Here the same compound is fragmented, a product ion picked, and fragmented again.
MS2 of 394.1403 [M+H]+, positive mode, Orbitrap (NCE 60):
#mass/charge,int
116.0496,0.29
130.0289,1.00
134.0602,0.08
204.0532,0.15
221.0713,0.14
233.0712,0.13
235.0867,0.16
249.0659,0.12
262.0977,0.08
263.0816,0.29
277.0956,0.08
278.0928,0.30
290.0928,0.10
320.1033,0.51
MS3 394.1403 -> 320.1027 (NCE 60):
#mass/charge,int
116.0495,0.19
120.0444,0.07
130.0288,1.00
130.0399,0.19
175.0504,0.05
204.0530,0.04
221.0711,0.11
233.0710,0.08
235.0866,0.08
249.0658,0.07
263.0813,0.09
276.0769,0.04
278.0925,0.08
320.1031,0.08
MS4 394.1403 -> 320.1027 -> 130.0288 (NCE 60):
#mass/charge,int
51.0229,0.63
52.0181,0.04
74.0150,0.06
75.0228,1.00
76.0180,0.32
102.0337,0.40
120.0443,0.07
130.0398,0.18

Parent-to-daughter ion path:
C21H20N3O5+ -(C3H6O2)-> C18H14N3O3+ -(C10H10N2O2)-> C8H4NO+
Q: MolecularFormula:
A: C21H19N3O5
Q: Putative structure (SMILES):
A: CCOC(=O)Cn1nc(-c2ccc3c(c2)N(C)C(=O)CO3)c2ccccc2c1=O
